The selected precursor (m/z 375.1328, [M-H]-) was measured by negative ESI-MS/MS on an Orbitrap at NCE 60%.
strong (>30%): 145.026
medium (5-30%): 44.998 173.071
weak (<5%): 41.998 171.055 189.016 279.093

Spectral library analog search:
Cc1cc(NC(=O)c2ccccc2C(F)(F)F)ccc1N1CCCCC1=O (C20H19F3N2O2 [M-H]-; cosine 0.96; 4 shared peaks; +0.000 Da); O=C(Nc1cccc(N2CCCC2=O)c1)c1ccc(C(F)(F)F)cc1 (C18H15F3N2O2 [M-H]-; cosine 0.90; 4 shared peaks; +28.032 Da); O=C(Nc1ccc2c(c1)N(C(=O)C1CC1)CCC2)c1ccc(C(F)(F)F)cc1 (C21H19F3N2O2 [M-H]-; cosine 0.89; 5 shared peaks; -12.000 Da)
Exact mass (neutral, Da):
376.1399
Candidate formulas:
C20H19F3N2O2 (+0.6 ppm), C22H23ClF2O (-1.3 ppm), C18H24F3O3P (-3.8 ppm), C16H26FN2O3PS (+4.0 ppm), C9H23Cl2FN10O (-4.4 ppm); 57 CHNOPSFCl formulas within 5 ppm
What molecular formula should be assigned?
C20H19F3N2O2
Ion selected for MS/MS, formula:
C20H18F3N2O2-
Resolved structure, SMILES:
c12cc(NC(=O)c3ccccc3C(F)(F)F)ccc1CCCN2C(=O)CC
